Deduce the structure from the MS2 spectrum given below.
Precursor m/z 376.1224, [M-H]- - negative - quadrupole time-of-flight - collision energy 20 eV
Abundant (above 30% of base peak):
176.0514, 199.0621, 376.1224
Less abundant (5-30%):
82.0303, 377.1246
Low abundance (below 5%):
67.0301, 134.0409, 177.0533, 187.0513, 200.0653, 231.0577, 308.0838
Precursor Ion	C20H15FN5O2-
Formula	C20H16FN5O2
Rdbe	15
Groups	amide, benzene ring, pyridine, pyrazole, aryl fluoride
Smiles	Cc1onc(-c2ccc(F)cc2)c1C(=O)NCc1cccnc1-n1cccn1
